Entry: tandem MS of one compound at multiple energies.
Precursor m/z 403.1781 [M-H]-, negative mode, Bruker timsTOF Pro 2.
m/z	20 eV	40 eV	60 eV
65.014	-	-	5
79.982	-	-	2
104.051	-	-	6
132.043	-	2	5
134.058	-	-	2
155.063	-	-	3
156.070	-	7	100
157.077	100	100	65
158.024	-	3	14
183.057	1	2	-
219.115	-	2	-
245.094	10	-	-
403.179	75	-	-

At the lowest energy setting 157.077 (C10H9N2-) is the base peak; at the highest, 156.070 (C10H8N2-) is.
fragments: 245.094 C13H13N2O3-, 158.024 C9H4NO2-, 157.077 C10H9N2-, 156.070 C10H8N2-
formula: C23H24N4O3
smiles: O=C(Cc1ccc(-n2cccn2)cc1)Nc1ccc(CC(=O)N2CCOCC2)cc1
